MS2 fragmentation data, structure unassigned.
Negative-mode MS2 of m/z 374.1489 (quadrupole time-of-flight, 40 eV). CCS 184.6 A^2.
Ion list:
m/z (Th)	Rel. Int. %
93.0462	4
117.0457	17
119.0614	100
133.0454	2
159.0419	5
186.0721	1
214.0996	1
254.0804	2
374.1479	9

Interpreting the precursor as [M-H]- gives M = 374.1489 + 1.0073, i.e. 375.1562 Da.
Accurate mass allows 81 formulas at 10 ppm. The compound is C20H20F3N3O (+0.9 ppm, 11 rings plus double bonds).
Observed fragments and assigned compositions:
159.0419 C8H6F3-, loss of C12H13N3O
119.0614 C7H7N2-, loss of C13H12F3NO
117.0457 C7H5N2-, loss of C13H14F3NO
93.0462 C5H5N2-, loss of C15H14F3NO
Substructures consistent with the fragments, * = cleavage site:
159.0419 *C(*)c1ccccc1C(F)(F)F
119.0614 *c1cncnc1C1CC1
117.0457 *c1cncnc1C1CC1
Compound: O=C(NC1CCCC1c1ccccc1C(F)(F)F)c1cncnc1C1CC1; Formula: C20H20F3N3O
